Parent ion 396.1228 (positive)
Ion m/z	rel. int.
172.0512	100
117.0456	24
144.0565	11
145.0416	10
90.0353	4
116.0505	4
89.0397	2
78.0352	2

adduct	[M+H]+
formula	C20H18ClN5O2
precursor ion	C20H19ClN5O2+
fragments	172.0512 C9H6N3O+, 144.0565 C8H6N3+, 117.0456 C7H5N2+
smiles	CN(C(=O)c1cccnc1-n1cccn1)C1CCN(c2ccccc2Cl)C1=O
instrument	Bruker timsTOF Pro 2
collision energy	60 eV
ccs	186.5
